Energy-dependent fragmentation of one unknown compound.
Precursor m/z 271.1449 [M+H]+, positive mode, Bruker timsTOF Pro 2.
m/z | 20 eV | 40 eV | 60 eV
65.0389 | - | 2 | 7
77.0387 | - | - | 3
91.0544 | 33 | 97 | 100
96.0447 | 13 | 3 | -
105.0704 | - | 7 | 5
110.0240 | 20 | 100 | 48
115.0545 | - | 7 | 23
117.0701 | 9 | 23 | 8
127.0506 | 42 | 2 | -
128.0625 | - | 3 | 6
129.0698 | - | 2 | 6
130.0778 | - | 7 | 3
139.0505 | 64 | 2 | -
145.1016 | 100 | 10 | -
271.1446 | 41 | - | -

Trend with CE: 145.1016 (C11H13+) dominant early, 91.0544 (C7H7+) dominant late.
{"formula": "C16H18N2O2", "smiles": "Cc1cc(C(=O)N2CCCC2Cc2ccccc2)no1"}
